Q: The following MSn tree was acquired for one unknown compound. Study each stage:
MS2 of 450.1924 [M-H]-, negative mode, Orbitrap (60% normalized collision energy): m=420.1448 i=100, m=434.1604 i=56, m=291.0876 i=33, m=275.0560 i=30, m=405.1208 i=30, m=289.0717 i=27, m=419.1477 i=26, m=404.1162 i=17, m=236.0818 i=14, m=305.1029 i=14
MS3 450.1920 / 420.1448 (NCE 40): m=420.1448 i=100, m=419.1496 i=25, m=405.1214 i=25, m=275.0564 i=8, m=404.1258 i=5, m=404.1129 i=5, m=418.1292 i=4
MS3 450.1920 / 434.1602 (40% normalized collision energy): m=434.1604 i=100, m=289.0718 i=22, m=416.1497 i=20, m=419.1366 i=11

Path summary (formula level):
C27H24N5O2-, minus C2H6 gives C25H18N5O2-
C27H24N5O2-, minus CH4 gives C26H20N5O2-
Assigned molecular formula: C27H25N5O2. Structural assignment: COc1ccc2c(Nc3cc(NC(=O)c4cccc(C(C)(C)C#N)c4)ccc3C)ncnc2c1.
